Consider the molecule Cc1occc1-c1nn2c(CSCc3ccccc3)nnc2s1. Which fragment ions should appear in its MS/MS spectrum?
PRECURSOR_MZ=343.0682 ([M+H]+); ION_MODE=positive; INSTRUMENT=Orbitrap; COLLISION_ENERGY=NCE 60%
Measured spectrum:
<pre>
> 91.054 [100] C7H7+
> 83.990 [66]
> 125.005 [11]
> 56.979 [5] C2HS+
> 65.038 [3] C5H5+
> 108.044 [3]
</pre>
